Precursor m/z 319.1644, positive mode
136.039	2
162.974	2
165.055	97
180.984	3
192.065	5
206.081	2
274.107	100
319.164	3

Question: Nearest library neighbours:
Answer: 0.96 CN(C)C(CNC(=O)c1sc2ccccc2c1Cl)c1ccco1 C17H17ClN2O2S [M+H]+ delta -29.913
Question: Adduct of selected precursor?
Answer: [M+H]+
Question: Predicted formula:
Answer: C17H22N2O4
Question: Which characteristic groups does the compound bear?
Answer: amide; methoxy; tertiary amine; benzene ring; furan
Question: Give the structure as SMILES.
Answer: COc1cc(OC)cc(C(=O)NCC(c2ccco2)N(C)C)c1
Question: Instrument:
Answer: Orbitrap ID-X
Question: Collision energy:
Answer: NCE 20%
